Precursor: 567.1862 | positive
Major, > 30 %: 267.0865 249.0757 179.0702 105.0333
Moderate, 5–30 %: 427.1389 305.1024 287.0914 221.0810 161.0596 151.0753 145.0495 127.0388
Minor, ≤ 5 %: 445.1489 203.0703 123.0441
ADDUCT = [M+H-H2O]+
CANDIDATE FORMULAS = C30H32O12 (+0.2 ppm), C34H33ClN2O3S (-0.9 ppm), C24H38Cl2N2O10 (-1.5 ppm); 367 CHNOPSFCl formulas within 5 ppm
FORMULA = C30H32O12
CLASS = Lipids and lipid-like molecules > Prenol lipids > Terpene glycosides
NP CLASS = Terpenoids; Monoterpenoids
SMILES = CC12CC3(O)OC(O1)C1(COC(=O)c4ccccc4)C3CC21OC1OC(COC(=O)c2ccccc2)C(O)C(O)C1O
NAME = Benzoylpaeoniflorin
MAIN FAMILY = Paeoniaceae
INSTRUMENT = Orbitrap ID-X
COLLISION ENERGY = 15% (normalized)
